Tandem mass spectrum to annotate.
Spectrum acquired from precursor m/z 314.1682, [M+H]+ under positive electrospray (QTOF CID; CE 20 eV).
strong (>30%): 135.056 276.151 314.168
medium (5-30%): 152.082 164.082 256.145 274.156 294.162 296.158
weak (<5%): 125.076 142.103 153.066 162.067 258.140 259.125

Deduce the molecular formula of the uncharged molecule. C15H21F2N3O2. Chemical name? N-[2,2-difluoro-2-(1-hydroxycyclohexyl)ethyl]-1H,4H,5H,6H-cyclopenta[c]pyrazole-3-carboxamide. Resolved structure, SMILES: O=C(NCC(F)(F)C1(O)CCCCC1)c1n[nH]c2c1CCC2.
